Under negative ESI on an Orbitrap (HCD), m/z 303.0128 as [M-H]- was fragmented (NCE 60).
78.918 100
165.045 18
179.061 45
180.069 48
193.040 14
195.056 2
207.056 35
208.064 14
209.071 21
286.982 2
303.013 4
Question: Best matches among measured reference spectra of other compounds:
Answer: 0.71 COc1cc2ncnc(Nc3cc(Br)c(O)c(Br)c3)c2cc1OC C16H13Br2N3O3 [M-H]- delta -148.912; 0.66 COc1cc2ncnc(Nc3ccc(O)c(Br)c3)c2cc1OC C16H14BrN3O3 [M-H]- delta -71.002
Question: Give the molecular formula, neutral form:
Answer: C14H13BrN2O
Question: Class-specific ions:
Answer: 78.918 = bromide
Question: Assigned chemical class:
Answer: Phenylpropanes
Question: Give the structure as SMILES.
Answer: CC(C)(C)c1cc(C=C(C#N)C#N)cc(Br)c1O
